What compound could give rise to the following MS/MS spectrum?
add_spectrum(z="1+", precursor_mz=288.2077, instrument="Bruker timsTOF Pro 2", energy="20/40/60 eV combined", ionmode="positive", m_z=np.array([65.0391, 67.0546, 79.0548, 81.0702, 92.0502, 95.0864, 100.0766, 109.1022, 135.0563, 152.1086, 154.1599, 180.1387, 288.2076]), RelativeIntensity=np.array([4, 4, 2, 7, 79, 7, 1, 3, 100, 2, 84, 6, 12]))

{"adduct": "[M+H]+", "formula": "C17H25N3O", "smiles": "O=C(NCc1ccccn1)N1CCC2(CCCCC2)CC1"}
